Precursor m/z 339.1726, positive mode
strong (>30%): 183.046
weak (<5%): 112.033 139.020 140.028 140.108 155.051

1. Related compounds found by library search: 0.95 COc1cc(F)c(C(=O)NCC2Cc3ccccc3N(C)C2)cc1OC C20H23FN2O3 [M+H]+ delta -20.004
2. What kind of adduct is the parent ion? [M+H]+
3. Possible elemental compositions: C12H27ClN6OS (-0.7 ppm), C17H29ClF2S (+2.0 ppm), C17H23FN2O4 (+3.4 ppm), C11H24FN6O3P (+6.4 ppm), C15H23ClN6O (+9.3 ppm); 45 CHNOPSFCl formulas within 10 ppm
4. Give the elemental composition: C17H23FN2O4
5. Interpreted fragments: 183.046 C9H8FO3+; 155.051 C8H8FO2+; 140.028 C7H5FO2+
6. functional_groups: amide, methoxy, tertiary amine, benzene ring, piperidine, morpholine, aryl fluoride
7. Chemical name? 6-(2-fluoro-4,5-dimethoxybenzoyl)-4-methyl-octahydro-2H-pyrido[4,3-b][1,4]oxazine
8. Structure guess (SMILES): C(=O)(c1cc(OC)c(OC)cc1F)N1CCC2OCCN(C)C2C1
9. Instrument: Bruker timsTOF Pro 2
10. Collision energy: 40 eV
11. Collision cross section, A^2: 184.7
